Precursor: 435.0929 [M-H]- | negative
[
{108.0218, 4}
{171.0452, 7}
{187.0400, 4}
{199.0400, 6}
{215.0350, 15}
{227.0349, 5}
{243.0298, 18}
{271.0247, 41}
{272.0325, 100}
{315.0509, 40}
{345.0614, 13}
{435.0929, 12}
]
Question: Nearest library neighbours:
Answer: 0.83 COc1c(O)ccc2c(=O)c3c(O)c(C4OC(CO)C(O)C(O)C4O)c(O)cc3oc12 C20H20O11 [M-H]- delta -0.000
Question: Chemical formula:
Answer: C20H20O11
Question: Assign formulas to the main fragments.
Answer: 315.0509 C16H11O7-, 272.0325 C14H8O6-, 271.0247 C14H7O6-
Question: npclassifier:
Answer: Shikimates and Phenylpropanoids / Xanthones / Plant xanthones
Question: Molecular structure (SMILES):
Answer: COc1cc2c(=O)c3c(O)c(C4OC(CO)C(O)C(O)C4O)c(O)cc3oc2cc1O
Question: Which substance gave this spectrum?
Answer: 7-O-Methylmangiferin
Question: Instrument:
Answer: Orbitrap ID-X, MSn scans merged into one pseudo-MS2
Question: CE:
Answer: merged NCE 20/30/40/45/60
